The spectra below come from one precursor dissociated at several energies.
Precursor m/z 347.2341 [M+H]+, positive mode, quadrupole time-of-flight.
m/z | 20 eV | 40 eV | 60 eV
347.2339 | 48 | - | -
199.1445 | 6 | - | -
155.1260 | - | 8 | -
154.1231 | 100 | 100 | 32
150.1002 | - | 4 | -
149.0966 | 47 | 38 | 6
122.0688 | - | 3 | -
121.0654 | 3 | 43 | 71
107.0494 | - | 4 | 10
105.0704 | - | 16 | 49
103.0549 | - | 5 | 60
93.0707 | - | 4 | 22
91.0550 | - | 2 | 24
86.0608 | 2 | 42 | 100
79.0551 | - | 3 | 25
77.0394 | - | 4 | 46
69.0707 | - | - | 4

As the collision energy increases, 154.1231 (C9H16NO+) gives way to 86.0608 (C4H8NO+) as the dominant ion.
Formula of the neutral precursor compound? C20H30N2O3. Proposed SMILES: CCOc1ccccc1C(C)NC(=O)C1COCCN1C1CCCC1.
